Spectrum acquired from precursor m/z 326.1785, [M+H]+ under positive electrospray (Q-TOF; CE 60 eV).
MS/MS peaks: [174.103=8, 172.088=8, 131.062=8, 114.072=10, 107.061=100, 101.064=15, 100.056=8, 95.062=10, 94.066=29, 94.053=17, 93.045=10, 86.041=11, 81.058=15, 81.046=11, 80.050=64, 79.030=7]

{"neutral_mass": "325.1703", "precursor_ion": "C18H21FN5+", "fragments": "114.072 C6H9FN+; 107.061 C6H7N2+; 101.064 C5H8FN+; 94.066 C6H8N+; 93.045 C5H5N2+; 86.041 C4H5FN+; 81.046 C4H5N2+; 80.050 C5H6N+", "formula": "C18H20FN5", "rdbe": "11", "groups": "secondary amine; tertiary amine; nitrile; benzene ring; pyrrolidine; pyrimidine", "smiles": "N#Cc1ccc(CNCC2CC(F)CN2Cc2ncccn2)cc1"}
